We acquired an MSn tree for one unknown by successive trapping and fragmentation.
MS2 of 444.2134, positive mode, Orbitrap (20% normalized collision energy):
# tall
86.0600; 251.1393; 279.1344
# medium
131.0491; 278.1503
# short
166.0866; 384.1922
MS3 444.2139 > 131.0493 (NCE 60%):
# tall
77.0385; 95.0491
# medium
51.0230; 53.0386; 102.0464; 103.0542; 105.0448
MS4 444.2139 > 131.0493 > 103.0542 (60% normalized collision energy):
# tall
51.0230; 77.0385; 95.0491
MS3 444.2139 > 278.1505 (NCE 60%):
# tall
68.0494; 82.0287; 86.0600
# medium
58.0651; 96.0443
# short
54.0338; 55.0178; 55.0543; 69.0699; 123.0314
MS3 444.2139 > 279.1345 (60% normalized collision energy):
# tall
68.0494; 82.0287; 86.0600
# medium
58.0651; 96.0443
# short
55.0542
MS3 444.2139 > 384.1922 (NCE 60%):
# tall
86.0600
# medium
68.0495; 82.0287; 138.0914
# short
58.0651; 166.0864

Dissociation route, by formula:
C23H30N3O6+ -(C14H23N3O5)-> C9H7O+ -(CO)-> C8H7+
C23H30N3O6+ -(C9H10O3)-> C14H20N3O3+
C23H30N3O6+ -(C9H11NO2)-> C14H19N2O4+
C23H30N3O6+ -(C2H4O2)-> C21H26N3O4+
{"adduct": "[M+H]+", "formula": "C23H29N3O6", "name": "VHL Ligand 8", "smiles": "Cc1cc(C(C(=O)N2CC(O)CC2C(=O)NC(CC(=O)O)c2ccccc2)C(C)C)on1"}
